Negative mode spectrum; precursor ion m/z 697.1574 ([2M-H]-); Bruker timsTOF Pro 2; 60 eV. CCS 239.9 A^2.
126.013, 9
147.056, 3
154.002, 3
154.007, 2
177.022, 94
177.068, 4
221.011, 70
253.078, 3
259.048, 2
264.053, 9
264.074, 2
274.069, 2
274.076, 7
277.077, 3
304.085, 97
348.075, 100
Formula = C16H16ClN3O4
Fragments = 348.075 C16H15ClN3O4-, 304.085 C15H15ClN3O2-, 274.076 C14H13ClN3O-, 177.022 C9H6ClN2-
Rdbe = 10
Smiles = O=C(O)CC1CN(C(=O)c2cnn(-c3ccc(Cl)cc3)c2)CCO1
